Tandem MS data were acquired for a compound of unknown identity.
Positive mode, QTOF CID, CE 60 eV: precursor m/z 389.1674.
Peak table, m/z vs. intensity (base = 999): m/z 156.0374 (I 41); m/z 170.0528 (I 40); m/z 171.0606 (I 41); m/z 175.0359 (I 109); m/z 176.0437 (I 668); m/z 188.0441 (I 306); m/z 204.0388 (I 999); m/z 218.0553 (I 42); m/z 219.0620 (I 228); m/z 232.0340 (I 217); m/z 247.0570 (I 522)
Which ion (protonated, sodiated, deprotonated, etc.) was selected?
[M+H]+
exact_mass_neutral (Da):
388.1598
Q: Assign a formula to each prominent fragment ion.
247.0570 C14H9F2O2+, 232.0340 C13H6F2O2+, 219.0620 C13H9F2O+, 218.0553 C13H8F2O+, 204.0388 C12H6F2O+, 188.0441 C12H6F2+, 176.0437 C11H6F2+, 175.0359 C11H5F2+
What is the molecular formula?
C21H22F2N2O3
What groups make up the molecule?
amide, methoxy, benzene ring, piperidine, aryl fluoride
Top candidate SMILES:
COc1ccc(-c2ccc(C(=O)N3CCC(NC(C)=O)CC3)c(F)c2)c(F)c1
